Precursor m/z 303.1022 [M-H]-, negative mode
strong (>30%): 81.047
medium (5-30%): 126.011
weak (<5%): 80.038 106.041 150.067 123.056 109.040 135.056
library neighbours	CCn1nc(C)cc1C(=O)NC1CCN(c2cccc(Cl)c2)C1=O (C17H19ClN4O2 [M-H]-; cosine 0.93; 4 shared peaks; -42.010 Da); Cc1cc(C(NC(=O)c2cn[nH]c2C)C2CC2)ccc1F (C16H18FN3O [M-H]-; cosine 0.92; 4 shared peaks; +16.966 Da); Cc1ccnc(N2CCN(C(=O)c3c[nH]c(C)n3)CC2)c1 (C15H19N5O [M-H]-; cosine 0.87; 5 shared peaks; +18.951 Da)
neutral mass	304.1091
formula	C15H17ClN4O
fragments	126.011 C6H5ClN-, 81.047 C4H5N2-, 80.038 C4H4N2-
smiles	c1(N2CCN(C(=O)c3c[nH]c(C)n3)CC2)ccc(Cl)cc1
instrument	Bruker timsTOF Pro 2
collision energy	60 eV
ccs	178.3
